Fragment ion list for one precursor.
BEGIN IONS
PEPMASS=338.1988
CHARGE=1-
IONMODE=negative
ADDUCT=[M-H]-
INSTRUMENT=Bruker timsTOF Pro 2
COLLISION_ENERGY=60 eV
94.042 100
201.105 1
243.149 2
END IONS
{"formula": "C19H25N5O", "smiles": "CC(NC(=O)C12CCCC1CN(Cc1ccccc1)C2)c1nc[nH]n1"}
